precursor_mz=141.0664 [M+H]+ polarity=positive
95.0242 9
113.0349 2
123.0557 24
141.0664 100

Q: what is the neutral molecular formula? C6H8N2O2. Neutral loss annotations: H2O (water) to 123.0557. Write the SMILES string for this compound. CCn1ccc(C(=O)O)n1. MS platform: Orbitrap ID-X. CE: 20% (normalized).
